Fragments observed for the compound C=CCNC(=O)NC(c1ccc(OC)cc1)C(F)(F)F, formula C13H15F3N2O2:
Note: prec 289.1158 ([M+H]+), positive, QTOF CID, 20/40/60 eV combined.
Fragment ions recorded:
**SMALL [up to 5%]** 109.0453, 109.0652 [C7H9O+], 91.0544 [C7H7+], 96.0372, 289.1165 [C13H16F3N2O2+]
**MEDIUM [5 to 30%]** 98.0215 [C2H3F3N+], 181.0590 [C6H8F3N2O+]
**LARGE [over 30%]** 189.0530 [C9H8F3O+], 139.0560
CCS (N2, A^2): 158.3
